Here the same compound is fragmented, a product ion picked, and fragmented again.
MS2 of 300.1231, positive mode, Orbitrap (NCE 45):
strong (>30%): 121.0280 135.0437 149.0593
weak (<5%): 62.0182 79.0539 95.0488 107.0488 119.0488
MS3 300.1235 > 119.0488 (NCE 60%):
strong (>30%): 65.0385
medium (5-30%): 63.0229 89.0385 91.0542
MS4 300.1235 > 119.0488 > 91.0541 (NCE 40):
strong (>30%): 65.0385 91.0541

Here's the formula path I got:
C17H18NO4+ -(C9H11NO3)-> C8H7O+ -(CO)-> C7H7+
Which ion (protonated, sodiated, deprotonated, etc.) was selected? [M+H]+. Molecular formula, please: C17H17NO4. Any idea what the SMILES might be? CCOc1ccc(C(=O)NCc2cccc(C(=O)O)c2)cc1.
